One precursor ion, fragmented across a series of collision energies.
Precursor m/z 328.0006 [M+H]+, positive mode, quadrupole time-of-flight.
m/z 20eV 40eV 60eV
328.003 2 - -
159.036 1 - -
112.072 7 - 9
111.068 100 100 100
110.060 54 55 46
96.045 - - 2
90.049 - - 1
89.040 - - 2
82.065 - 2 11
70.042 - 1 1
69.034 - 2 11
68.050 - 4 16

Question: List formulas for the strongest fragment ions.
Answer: 111.068 C6H9NO+; 110.060 C6H8NO+; 82.065 C5H8N+; 68.050 C4H6N+
Question: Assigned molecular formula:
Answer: C13H14BrNO2S
Question: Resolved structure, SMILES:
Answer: c1ccc(CS(=O)Cc2nc(C)c(C)o2)cc1Br
